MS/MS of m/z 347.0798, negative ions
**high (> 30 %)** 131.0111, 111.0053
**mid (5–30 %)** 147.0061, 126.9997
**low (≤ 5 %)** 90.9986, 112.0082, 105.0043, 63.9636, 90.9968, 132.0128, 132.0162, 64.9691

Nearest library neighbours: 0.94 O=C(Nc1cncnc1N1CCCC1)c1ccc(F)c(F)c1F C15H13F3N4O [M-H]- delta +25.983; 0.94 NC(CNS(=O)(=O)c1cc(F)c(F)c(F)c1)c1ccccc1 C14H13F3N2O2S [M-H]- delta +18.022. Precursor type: [M-H]-. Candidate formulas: C13H15F3N4O2S (+0.8 ppm), C11H17F4N2O4P (+2.5 ppm), C16H20ClF2O2P (+3.8 ppm), C10H23Cl2N4O3P (-4.0 ppm); 108 CHNOPSFCl formulas within 10 ppm. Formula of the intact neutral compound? C13H15F3N4O2S. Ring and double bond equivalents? 7. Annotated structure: CC(C)c1nnc(CNS(=O)(=O)c2cc(F)c(F)c(F)c2)n1C. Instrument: Bruker timsTOF Pro 2. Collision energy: 60 eV. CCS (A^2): 175.4.
